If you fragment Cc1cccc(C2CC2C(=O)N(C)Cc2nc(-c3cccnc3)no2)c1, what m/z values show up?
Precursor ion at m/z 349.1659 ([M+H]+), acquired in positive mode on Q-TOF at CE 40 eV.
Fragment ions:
105.045;999 131.086;542(C10H11+) 141.071;425(C11H9+) 144.058;347(C8H6N3+) 159.081;343(C11H11O+) 91.055;94(C7H7+) 148.052;61(C7H6N3O+) 115.055;51(C9H7+) 191.094;48(C9H11N4O+) 116.062;48(C9H8+)
129.070;40(C10H9+) 161.059;35 121.040;35 78.034;27(C5H4N+) 169.077;22 349.168;22(C20H21N4O2+)
CCS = 181.6
